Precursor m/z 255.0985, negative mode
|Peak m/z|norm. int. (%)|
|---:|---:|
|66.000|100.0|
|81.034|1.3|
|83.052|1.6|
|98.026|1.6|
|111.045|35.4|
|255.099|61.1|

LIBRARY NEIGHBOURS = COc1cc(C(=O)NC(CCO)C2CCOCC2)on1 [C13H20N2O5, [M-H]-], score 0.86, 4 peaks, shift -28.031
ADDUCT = [M-H]-
CANDIDATE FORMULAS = C11H16N2O5 (-0.6 ppm), C10H22FO2PS (-1.7 ppm), C8H17FN2O6 (-5.0 ppm), C11H19ClF2O2 (+6.3 ppm), C14H15F3O (-6.7 ppm); 20 CHNOPSFCl formulas within 10 ppm
FORMULA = C11H16N2O5
FRAGMENTS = 111.045 C6H7O2-, 66.000 C3NO-
SMILES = C(=O)(NC1(CCO)CCOC1)c1cc(OC)no1
INSTRUMENT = Bruker timsTOF Pro 2
COLLISION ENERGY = stepped 20/40/60 eV
CCS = 158.2
